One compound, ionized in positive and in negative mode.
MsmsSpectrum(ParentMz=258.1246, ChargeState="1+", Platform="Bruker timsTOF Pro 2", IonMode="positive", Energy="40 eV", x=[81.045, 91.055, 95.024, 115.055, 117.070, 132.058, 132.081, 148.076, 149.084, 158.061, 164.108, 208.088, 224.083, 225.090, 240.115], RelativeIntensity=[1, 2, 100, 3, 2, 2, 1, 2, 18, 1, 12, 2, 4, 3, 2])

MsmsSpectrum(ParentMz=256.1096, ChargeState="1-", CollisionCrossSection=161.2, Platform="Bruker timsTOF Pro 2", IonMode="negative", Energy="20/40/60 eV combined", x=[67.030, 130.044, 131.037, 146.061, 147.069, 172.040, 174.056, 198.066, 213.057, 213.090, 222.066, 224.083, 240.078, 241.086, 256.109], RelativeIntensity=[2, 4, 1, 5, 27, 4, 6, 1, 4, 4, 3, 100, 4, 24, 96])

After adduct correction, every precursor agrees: 257.1173 from 258.1246 as [M+H]+; 257.1169 from 256.1096 as [M-H]-.
1. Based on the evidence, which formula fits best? C14H15N3O2
2. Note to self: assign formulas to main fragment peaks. from the [M-H]- precursor, 241.086 C13H11N3O2-; 224.083 C13H10N3O-; 174.056 C10H8NO2-; 147.069 C9H9NO-; 146.061 C9H8NO-
3. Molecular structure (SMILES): C1CCc2ccc(OC)c(NC(=O)c3cc[nH]n3)c21
4. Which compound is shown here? N-(5-methoxy-2,3-dihydro-1H-inden-4-yl)-1H-pyrazole-3-carboxamide
